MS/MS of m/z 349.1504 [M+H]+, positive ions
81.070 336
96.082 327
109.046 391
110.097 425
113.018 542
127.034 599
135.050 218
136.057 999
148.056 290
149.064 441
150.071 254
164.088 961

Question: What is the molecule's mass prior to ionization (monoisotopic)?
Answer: 348.1420
Question: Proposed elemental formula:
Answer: C17H21FN4OS
Question: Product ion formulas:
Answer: 164.088 C10H11FN+; 149.064 C9H8FN+; 148.056 C9H7FN+; 136.057 C8H7FN+; 110.097 C7H12N+; 109.046 C7H6F+; 96.082 C6H10N+; 81.070 C6H9+
Question: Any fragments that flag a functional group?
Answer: 109.046 = fluorobenzyl
Question: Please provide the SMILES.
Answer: O=C(Nc1nccs1)C(C)N1CCC(Nc2ccc(F)cc2)CC1
Question: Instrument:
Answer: Bruker timsTOF Pro 2
Question: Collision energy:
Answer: 60 eV
Question: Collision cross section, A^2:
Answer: 186.5
